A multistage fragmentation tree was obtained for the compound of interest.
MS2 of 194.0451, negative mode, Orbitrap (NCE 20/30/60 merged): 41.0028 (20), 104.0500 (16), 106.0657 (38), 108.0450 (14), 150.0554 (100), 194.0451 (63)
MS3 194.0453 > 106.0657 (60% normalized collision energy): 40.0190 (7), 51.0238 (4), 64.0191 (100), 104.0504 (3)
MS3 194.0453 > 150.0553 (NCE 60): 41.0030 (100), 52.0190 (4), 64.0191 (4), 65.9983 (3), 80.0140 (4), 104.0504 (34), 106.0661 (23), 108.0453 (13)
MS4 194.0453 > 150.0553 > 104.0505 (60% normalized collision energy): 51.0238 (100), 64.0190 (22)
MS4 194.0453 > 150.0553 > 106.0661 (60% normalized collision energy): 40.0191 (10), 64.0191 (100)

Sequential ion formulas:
C9H8NO4- -(C2O4)-> C7H8N-
C9H8NO4- -(CO2)-> C8H8NO2- -(CH2O2)-> C7H6N-
C9H8NO4- -(CO2)-> C8H8NO2- -(CO2)-> C7H8N-
Adduct: [M-H]-
Formula: C9H9NO4
Smiles: O=C(O)c1c(O)cc(=O)n2c1CCC2
